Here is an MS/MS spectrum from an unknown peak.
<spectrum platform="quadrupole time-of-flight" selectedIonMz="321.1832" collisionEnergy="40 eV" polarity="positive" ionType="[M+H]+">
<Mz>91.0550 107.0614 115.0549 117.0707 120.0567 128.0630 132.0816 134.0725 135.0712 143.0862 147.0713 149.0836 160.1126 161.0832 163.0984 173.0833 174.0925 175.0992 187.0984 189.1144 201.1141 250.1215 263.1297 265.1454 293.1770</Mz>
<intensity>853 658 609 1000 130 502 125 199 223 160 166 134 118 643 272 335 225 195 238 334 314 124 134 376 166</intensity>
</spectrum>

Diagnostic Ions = 91.0550 = benzyl/tropylium
Formula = C18H20N6
Groups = aniline nitrogen; benzene ring; piperidine; pyrimidine
Smiles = c1ccc(C2CCCN(c3ncnc4c3nnn4C3CC3)C2)cc1
